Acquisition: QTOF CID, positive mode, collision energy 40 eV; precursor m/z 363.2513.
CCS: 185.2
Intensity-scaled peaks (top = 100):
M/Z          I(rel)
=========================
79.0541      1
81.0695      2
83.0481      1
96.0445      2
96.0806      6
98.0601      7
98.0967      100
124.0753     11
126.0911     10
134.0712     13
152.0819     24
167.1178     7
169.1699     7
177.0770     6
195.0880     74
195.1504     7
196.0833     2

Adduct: [M+H]+
Candidate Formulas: C20H33F3O2 (+2.1 ppm), C18H30N6O2 (+2.8 ppm), C15H34N6O2S (-6.5 ppm); 23 CHNOPSFCl formulas within 10 ppm
Formula: C18H30N6O2
Fragments: 195.0880 C8H11N4O2+; 169.1699 C10H21N2+; 152.0819 C7H10N3O+; 134.0712 C7H8N3+; 126.0911 C7H12NO+; 124.0753 C7H10NO+; 98.0967 C6H12N+; 98.0601 C5H8NO+
Groups: tertiary amine; urea; pyrrolidine
Smiles: O=C(NCc1nnc(C2CCCO2)[nH]1)N1CCCC(N2CCCC2)CC1
